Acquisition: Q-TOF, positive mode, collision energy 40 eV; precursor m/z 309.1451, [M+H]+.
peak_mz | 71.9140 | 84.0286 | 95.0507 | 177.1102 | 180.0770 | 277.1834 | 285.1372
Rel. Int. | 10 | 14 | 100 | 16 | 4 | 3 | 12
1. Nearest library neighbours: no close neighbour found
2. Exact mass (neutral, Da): 308.1372
3. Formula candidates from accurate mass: C21H18F2 (+0.5 ppm), C11H16F4N6 (+1.8 ppm), C15H20N2O5 (+2.0 ppm), C18H25ClS (+4.1 ppm), C15H29ClS2 (-6.8 ppm); 32 CHNOPSFCl formulas within 10 ppm
4. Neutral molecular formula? C15H20N2O5
5. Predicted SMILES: Cc1ccc(C(=O)N(C)CC(=O)N2CCCC(C(=O)O)C2)o1
